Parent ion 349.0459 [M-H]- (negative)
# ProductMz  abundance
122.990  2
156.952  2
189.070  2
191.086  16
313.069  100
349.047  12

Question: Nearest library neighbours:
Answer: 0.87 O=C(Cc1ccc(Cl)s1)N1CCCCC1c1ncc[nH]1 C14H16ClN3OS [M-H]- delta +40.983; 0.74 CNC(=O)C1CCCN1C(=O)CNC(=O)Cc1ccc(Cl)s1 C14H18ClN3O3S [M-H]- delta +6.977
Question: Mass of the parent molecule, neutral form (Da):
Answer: 350.0526
Question: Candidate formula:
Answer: C13H19ClN2O3S2
Question: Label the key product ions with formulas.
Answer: 313.069 C13H17N2O3S2-; 191.086 C7H15N2O2S-
Question: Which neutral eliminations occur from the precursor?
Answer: ClH (hydrogen chloride) to 313.069
Question: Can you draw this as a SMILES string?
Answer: CCS(=O)(=O)NC1CCN(C(=O)Cc2ccc(Cl)s2)CC1
Question: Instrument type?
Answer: Bruker timsTOF Pro 2
Question: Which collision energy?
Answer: 20 eV
Question: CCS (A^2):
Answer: 184.5
